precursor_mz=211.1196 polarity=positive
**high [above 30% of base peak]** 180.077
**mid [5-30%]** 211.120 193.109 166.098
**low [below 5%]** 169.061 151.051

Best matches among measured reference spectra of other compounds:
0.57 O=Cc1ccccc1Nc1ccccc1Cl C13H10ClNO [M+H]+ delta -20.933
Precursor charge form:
[M+H]+
Candidate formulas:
C6H15FN4O3 (-2.4 ppm), C9H14N4O2 (+3.1 ppm), C7H19N2O3P (-4.8 ppm)
What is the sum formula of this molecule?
C9H14N4O2
What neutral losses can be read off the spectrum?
H2O (water) to 193.109; CH5N (methylamine) to 180.077
Ring/double-bond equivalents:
5
What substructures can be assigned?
amide, imidazole
Name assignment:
Etimizol
Canonical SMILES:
CCn1cnc(C(=O)NC)c1C(=O)NC
Which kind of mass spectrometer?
Orbitrap ID-X
CE:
NCE 20%
